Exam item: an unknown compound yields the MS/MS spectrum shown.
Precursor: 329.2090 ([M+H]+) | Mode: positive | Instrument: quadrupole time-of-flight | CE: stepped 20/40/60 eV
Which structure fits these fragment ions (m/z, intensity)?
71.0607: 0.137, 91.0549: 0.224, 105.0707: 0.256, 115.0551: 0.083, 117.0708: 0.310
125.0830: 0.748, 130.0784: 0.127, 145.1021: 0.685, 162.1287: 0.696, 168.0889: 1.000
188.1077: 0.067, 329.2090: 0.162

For [M+H]+ the neutral molecule weighs 329.2090 - 1.0073 = 328.2017.
10 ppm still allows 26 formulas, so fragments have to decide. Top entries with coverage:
C17H24N6O +1.7 ppm, 100%
C14H25FN6O2 -1.8 ppm, 97%
C14H28N6OS -8.6 ppm, 97%
Of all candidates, C17H24N6O explains the product ions best (+1.7 ppm, RDBE 9).
Here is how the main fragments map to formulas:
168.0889 C6H10N5O+, loss of C11H15N
162.1287 C11H16N+, loss of C6H9N5O
145.1021 C11H13+, loss of C6H12N6O
125.0830 C5H9N4+, loss of C12H16N2O
117.0708 C9H9+, loss of C8H16N6O
Suggested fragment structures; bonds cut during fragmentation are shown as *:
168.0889 *C(=O)NCc1nnc(N(C)C)[nH]1
162.1287 *N1Cc2ccccc2CC1CC
145.1021 *Cc1ccccc1CC(*)CC
125.0830 *Cc1nnc(N(C)C)[nH]1
Top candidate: N-{[5-(dimethylamino)-4H-1,2,4-triazol-3-yl]methyl}-3-ethyl-1,2,3,4-tetrahydroisoquinoline-2-carboxamide, C17H24N6O, SMILES CCC1Cc2ccccc2CN1C(=O)NCc1nnc(N(C)C)[nH]1
